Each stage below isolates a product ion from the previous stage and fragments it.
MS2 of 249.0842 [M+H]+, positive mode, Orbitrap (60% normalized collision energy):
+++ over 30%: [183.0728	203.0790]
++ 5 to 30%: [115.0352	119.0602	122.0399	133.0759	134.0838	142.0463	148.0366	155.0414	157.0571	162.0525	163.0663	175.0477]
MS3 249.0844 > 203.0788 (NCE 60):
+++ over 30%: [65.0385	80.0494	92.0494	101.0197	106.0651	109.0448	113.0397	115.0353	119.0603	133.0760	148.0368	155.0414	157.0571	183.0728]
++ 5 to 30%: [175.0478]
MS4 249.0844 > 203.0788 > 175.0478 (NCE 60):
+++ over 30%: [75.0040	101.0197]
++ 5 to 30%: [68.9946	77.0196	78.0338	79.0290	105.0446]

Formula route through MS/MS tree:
C10H12F3N2O2+ -(CH2O2)-> C9H10F3N2+ -(C2H4)-> C7H6F3N2+
Q: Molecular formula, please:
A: C10H11F3N2O2
Q: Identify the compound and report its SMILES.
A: CC(C(=O)O)n1nc(C(F)(F)F)c2c1CCC2
